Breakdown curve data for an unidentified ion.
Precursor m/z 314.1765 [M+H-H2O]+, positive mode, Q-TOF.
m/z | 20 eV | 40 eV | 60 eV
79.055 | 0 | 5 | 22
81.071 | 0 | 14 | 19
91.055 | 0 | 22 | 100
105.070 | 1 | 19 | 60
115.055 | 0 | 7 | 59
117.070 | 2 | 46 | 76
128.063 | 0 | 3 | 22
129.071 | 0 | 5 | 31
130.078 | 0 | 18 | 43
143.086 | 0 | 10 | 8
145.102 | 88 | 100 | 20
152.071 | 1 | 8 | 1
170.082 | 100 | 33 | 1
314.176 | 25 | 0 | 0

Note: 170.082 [C8H12NO3+] is the top peak at low CE, replaced by 91.055 [C7H7+] once the energy is high.
Q: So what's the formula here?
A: C19H25NO4
Q: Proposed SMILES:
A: CC1(C)CN(C(=O)C2(CC(=O)O)CCOCC2)C1c1ccccc1
